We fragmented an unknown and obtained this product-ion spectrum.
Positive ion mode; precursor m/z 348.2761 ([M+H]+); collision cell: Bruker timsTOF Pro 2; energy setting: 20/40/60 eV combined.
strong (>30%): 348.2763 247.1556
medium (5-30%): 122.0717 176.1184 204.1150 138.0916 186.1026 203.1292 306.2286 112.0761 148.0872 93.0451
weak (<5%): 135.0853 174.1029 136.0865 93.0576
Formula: C19H33N5O
Smiles: Cc1nccc(N2CCC(C(=O)NCCN(C(C)C)C(C)C)CC2)n1
